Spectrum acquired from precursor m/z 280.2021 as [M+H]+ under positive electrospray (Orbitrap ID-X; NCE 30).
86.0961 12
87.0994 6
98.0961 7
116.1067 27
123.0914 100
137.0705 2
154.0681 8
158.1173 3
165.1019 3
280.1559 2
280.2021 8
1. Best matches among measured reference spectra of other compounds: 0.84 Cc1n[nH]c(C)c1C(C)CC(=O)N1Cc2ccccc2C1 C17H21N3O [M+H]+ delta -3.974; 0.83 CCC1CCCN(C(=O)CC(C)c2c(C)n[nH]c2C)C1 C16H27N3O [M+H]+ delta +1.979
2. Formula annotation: C15H25N3O2
3. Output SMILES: CCC1CN(C(=O)CC(C)c2c(C)n[nH]c2C)CC1O
